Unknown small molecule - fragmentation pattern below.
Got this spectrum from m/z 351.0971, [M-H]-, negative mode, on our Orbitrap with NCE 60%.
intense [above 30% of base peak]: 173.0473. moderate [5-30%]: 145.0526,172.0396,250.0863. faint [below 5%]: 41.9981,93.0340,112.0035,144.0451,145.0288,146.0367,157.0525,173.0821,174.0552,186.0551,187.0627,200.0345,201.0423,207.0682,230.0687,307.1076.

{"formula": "C19H16N2O5", "name": "Roxadustat", "smiles": "c1(Oc2ccccc2)ccc2c(O)c(C(=O)NCC(=O)O)nc(C)c2c1"}
